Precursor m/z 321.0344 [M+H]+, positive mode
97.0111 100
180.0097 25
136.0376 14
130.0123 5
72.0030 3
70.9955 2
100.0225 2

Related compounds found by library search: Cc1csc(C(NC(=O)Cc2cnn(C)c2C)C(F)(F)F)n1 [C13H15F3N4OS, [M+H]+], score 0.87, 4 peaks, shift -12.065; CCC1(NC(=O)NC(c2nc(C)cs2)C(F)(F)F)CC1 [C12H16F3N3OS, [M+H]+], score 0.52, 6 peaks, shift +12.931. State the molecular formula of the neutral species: C12H11F3N2OS2. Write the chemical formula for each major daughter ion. 180.0097 C6H5F3NS+; 97.0111 C5H5S+. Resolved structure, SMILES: Cc1csc(C(NC(=O)Cc2cccs2)C(F)(F)F)n1. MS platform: Bruker timsTOF Pro 2. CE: 60 eV. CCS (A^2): 161.2.
